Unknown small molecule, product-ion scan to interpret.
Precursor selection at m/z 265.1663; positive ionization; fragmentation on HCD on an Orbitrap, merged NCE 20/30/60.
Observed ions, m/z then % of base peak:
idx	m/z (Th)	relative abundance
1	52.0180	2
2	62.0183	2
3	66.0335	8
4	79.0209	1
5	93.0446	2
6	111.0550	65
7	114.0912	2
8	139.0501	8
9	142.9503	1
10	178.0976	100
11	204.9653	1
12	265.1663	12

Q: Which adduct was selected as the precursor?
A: [M+H]+
Q: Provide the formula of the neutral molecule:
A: C13H20N4O2
Q: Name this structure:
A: N,5-dimethyl-N-[2-(morpholin-4-yl)ethyl]pyrazine-2-carboxamide
Q: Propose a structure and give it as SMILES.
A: Cc1cnc(C(=O)N(C)CCN2CCOCC2)cn1
